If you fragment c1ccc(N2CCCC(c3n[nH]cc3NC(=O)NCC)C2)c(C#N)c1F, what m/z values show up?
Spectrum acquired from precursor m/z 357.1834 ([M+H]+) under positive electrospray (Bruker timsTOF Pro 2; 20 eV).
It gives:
- 189.083	0.06
- 269.120	0.05
- 286.147	1.00
- 312.126	0.67
- 357.185	0.20
